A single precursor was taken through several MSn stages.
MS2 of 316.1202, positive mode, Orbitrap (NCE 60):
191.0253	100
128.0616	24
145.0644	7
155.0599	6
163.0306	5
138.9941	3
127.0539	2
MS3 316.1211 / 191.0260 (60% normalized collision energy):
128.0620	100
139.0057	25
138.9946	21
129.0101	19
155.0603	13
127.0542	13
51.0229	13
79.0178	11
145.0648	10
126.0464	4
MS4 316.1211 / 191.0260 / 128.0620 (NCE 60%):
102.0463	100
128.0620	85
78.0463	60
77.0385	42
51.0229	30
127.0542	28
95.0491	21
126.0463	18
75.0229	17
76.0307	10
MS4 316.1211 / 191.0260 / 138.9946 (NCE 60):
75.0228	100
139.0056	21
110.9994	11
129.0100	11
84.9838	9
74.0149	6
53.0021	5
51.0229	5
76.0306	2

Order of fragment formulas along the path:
C17H19ClN3O+, minus C6H11N3 gives C11H8ClO+, minus CClO gives C10H8+
C17H19ClN3O+, minus C6H11N3 gives C11H8ClO+, minus C4H4 gives C7H4ClO+
Precursor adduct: [M+H]+. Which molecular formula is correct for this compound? C17H18ClN3O. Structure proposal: Clc1cccc(-c2ccc(CNCCCn3ccnc3)o2)c1.
